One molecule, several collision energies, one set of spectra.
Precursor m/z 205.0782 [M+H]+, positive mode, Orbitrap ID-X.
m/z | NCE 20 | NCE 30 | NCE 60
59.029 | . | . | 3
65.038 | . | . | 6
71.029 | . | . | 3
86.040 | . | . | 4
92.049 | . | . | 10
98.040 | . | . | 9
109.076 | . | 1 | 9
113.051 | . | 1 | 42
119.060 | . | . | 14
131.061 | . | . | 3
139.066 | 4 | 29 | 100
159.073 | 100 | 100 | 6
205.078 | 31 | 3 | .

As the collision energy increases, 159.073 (C7H9F2N2+) gives way to 139.066 (C7H8FN2+) as the dominant ion.
fragments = 159.073 C7H9F2N2+, 139.066 C7H8FN2+, 119.060 C7H7N2+, 113.051 C5H6FN2+
formula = C8H10F2N2O2
name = 2-[3-(difluoromethyl)-5-methyl-1H-pyrazol-1-yl]propanoic acid
smiles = Cc1cc(C(F)F)nn1C(C)C(=O)O
